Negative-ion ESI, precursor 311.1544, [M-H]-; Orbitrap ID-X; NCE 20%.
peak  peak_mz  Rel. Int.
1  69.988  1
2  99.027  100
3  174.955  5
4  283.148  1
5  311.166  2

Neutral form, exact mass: 312.1620. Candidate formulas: C12H26FN2O4P (+0.8 ppm), C14H24N4O2S (-1.0 ppm), C11H22F2N4O4 (+2.5 ppm), C11H25FN4O3S (-4.7 ppm); 14 CHNOPSFCl formulas within 5 ppm. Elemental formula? C14H24N4O2S. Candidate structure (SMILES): CCCc1nnsc1C(=O)NC1CCN(CCOC)CC1.
